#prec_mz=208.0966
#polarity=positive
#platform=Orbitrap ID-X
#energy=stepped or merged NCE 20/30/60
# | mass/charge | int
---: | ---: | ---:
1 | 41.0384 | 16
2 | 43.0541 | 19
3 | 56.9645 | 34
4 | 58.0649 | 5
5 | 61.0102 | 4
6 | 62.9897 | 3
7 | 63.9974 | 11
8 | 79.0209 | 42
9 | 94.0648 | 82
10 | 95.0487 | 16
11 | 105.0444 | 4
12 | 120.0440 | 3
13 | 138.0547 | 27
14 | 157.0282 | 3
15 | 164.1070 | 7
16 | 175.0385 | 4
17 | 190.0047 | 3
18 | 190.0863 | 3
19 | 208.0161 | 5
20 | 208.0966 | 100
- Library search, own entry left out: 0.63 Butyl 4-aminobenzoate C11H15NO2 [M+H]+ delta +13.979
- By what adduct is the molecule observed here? [M+H]+
- Neutral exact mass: 207.0895
- Elemental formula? C11H13NO3
- 2D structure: CC(C)C(=O)Nc1ccc(C(=O)O)cc1
- Compound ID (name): 4-(isobutyrylamino)benzoic acid
